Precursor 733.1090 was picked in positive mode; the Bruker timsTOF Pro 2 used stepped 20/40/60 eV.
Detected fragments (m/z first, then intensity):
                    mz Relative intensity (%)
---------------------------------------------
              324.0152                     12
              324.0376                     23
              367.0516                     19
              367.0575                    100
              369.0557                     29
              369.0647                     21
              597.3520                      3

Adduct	[2M+H]+
Formula	C15H16BrFN4O
Rdbe	9
